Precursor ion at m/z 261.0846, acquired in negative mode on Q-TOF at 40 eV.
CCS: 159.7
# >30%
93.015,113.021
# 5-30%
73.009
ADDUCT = [M-H]-
FORMULA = C14H12F2N2O
FRAGMENTS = 113.021 C6H3F2-, 93.015 C6H2F-
SMILES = Cc1ccc(CNC(=O)c2cc(F)cc(F)c2)cn1
